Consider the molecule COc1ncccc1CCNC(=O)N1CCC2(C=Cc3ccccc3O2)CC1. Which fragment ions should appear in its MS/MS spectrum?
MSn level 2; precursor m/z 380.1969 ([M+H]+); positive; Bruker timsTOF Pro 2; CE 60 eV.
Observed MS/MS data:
104.050:20.9%  107.050:22.9%  115.055:7.6%  121.053:9.1%  128.062:9.8%  129.070:9.3%  136.076:30.8%  144.058:100.0%  152.063:10.0%  157.066:53.7%  179.082:10.0%  200.071:56.9%
CCS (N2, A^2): 194.9
